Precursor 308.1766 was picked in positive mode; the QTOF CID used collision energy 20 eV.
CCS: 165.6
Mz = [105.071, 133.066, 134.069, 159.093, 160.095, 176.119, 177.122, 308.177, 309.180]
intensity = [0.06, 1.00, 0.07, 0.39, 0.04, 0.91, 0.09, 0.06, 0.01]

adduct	[M+H]+
neutral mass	307.1685
formula	C19H21N3O
fragments	176.119 C10H14N3+; 159.093 C10H11N2+; 133.066 C9H9O+; 105.071 C8H9+
smiles	CCn1c(CNC2CCOc3ccccc32)nc2ccccc21
